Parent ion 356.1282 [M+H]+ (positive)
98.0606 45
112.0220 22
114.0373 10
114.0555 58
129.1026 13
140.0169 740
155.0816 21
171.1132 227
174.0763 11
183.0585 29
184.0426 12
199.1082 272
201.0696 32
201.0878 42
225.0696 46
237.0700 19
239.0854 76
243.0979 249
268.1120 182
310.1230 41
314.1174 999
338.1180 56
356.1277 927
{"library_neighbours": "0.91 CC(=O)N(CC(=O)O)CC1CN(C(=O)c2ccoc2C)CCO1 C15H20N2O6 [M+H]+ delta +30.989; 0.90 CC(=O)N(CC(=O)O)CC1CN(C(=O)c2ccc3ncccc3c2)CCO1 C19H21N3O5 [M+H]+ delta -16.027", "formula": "C15H21N3O5S", "fragments": "314.1174 C13H20N3O4S+; 199.1082 C9H15N2O3+; 140.0169 C6H6NOS+", "neutral_losses": "C2H2O (ketene) to 314.1174", "smiles": "CC(=O)N(CC(=O)O)CC1CN(C(=O)c2sc(C)nc2C)CCO1", "name": "2-(N-{[4-(2,4-dimethyl-1,3-thiazole-5-carbonyl)morpholin-2-yl]methyl}acetamido)acetic acid", "instrument": "Bruker timsTOF Pro 2", "collision_energy": "20 eV", "ccs": "173.5"}
